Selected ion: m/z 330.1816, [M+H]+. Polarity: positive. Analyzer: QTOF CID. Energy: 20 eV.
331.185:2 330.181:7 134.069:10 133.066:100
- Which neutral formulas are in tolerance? C9H25FN7O3P (+0.8 ppm), C18H23N3O3 (+1.2 ppm), C15H24FN3O4 (-2.3 ppm), C15H27ClF3NO (+3.0 ppm), C15H30ClF2NS (-3.7 ppm); 36 CHNOPSFCl formulas within 10 ppm
- Proposed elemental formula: C18H23N3O3
- Main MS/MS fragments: 133.066 C9H9O+
- RDBE: 9
- Candidate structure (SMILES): Cc1noc(CC2(O)CCCN(Cc3ccc4c(c3)CCO4)C2)n1
